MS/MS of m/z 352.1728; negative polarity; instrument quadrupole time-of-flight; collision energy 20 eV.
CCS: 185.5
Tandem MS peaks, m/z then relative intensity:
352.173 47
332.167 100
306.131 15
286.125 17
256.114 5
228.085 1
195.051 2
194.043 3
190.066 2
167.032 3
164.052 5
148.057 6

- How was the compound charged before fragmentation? [M-H]-
- Monoisotopic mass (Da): 353.1803
- Composition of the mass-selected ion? C19H24F2NO3-
- Peak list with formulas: 332.167 C19H23FNO3-, 306.131 C17H18F2NO2-, 286.125 C17H17FNO2-, 256.114 C16H15FNO-, 148.057 C9H7FN-
- Which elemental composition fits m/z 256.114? C16H15FNO-
- What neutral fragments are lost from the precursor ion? FH (hydrogen fluoride) to 332.167; C2H6O (ethanol) to 306.131
- What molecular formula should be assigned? C19H25F2NO3
- rdbe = 7
- Please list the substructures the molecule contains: amide, benzene ring, aryl fluoride
- 2D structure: C(CC(=O)NC1CC(OCC)C12CCOCC2)c1cc(F)ccc1F
